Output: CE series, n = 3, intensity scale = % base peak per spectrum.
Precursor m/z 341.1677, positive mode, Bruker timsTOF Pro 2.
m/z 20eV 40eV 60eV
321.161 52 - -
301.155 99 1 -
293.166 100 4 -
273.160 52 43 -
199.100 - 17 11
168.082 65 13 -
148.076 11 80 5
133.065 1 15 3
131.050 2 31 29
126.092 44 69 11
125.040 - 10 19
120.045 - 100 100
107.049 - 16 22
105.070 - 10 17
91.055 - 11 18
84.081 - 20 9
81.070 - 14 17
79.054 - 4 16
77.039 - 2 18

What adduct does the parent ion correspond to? [M+H]+
From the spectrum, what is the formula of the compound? C17H22F2N2O3
Top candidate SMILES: CCOc1ccccc1C(F)(F)C(=O)N1CCCC(CC(N)=O)C1
